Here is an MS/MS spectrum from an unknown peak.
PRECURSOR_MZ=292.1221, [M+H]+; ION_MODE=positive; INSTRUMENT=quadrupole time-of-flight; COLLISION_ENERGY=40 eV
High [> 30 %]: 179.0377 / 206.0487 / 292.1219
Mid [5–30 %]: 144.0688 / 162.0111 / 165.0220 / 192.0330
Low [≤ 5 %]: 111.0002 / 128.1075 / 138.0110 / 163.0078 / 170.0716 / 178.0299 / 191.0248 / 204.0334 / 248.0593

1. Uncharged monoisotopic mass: 291.1138
2. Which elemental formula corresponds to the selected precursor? C15H19ClN3O+
3. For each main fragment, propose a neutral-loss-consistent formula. 248.0593 C12H11ClN3O+; 206.0487 C10H9ClN3+; 192.0330 C9H7ClN3+; 165.0220 C8H6ClN2+
4. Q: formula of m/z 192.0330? C9H7ClN3+
5. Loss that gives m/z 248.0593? C3H8
6. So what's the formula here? C15H18ClN3O
7. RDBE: 8
8. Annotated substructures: benzene ring; morpholine; pyrimidine; aryl chloride
9. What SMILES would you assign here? CC(C)C1CN(c2ncnc3cc(Cl)ccc23)CCO1
